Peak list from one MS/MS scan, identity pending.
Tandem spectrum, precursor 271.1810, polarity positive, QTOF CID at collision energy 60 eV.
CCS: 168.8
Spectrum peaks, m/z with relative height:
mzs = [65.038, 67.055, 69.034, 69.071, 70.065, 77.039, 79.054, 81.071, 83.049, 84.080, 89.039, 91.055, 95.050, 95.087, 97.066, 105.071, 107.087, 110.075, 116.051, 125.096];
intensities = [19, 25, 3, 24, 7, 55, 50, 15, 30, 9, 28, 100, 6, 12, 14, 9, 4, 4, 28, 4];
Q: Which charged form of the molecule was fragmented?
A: [M+H]+
Q: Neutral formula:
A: C17H22N2O
Q: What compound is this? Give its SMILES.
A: CN(Cc1ccc(C#N)cc1)C1C2CCOC2C1(C)C
Q: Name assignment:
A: 4-[({7,7-dimethyl-2-oxabicyclo[3.2.0]heptan-6-yl}(methyl)amino)methyl]benzonitrile
